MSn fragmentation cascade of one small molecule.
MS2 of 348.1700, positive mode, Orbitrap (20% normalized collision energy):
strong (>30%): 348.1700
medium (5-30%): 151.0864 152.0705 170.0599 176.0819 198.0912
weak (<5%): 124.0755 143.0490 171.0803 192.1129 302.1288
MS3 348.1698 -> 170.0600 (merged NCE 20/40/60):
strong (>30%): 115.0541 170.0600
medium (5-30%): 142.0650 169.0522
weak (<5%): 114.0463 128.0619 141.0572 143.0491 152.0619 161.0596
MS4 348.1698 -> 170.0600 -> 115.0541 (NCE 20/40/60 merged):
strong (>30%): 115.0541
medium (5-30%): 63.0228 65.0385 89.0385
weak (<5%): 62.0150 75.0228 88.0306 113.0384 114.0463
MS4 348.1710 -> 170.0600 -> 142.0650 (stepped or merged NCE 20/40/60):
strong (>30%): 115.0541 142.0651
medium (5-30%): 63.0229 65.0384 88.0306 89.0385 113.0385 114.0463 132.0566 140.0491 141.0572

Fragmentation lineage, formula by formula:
C21H22N3O2+ -(C10H14N2O)-> C11H8NO+ -(C2HNO)-> C9H7+
C21H22N3O2+ -(C10H14N2O)-> C11H8NO+ -(CO)-> C10H8N+
adduct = [M+H]+
formula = C21H21N3O2
smiles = c1cccc2c(C=NNC(=O)c3ccc(CC)cn3)c(OCC)ccc12
